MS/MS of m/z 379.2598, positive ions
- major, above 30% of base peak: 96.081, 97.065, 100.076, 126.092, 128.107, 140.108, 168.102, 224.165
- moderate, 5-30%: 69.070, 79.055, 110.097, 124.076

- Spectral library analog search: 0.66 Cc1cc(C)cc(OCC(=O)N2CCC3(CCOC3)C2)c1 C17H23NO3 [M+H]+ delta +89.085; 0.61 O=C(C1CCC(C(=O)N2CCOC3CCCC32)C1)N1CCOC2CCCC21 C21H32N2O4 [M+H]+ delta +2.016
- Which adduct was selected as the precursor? [M+H]+
- Elemental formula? C21H34N2O4
- Loss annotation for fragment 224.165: C8H13NO2
- Which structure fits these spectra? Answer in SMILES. C(CC(C)CC(=O)N1CCOCC2(CC2)C1)C(=O)N1CCOCC2(CC2)C1
- Substance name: 3-methyl-1,6-bis({5-oxa-8-azaspiro[2.6]nonan-8-yl})hexane-1,6-dione
- Instrument: Bruker timsTOF Pro 2
- CE: 60 eV
- Collision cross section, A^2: 197.4
